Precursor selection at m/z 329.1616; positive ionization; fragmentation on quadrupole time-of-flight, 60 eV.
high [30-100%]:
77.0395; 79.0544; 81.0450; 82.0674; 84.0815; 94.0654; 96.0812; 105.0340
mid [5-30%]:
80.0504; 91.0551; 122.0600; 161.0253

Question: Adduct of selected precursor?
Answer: [M+H]+
Question: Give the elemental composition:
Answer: C17H20N4O3
Question: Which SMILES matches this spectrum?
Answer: NC(=O)c1cccc(OCC(=O)N2CCCC(n3cccn3)C2)c1
